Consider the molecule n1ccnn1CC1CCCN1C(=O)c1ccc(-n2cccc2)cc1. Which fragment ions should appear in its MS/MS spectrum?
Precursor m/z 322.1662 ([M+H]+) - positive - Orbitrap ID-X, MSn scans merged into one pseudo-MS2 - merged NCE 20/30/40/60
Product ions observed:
63.023 : 11
65.038 : 11
89.038 : 16
115.054 : 87
141.057 : 26
142.065 : 55
170.060 : 100
253.134 : 11
